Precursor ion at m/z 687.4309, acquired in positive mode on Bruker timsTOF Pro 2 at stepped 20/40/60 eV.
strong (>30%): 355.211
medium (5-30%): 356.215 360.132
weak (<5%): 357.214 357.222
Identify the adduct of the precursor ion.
[2M+Na]+
Which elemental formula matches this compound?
C18H28N4O2
Determine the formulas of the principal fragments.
355.211 C18H28N4NaO2+
